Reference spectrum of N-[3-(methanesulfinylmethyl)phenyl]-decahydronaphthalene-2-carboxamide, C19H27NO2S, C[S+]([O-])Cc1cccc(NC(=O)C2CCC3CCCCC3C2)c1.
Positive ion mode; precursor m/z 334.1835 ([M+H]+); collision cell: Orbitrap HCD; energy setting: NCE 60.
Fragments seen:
ms2 = [
    (81.0695, 100.0),
    (108.0804, 91.4),
    (135.1164, 81.3),
    (67.0539, 74.1),
    (93.0695, 72.4),
    (106.0647, 52.3),
    (79.0538, 45.4),
    (95.0851, 45.3),
    (107.0852, 38.6),
    (91.0538, 32.7),
    (134.0596, 22.0),
    (107.0726, 21.0)
]
